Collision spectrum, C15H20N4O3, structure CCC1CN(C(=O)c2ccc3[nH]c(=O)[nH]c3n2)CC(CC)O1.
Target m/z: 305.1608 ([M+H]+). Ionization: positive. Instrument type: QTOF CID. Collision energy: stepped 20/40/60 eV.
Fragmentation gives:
#mz,RelativeIntensity
79.0294,12
80.0135,3
106.0403,10
107.0245,11
126.1283,12
134.0354,100
144.1389,6
152.0462,2
162.0303,56
179.0567,3
233.1040,9
305.1617,32
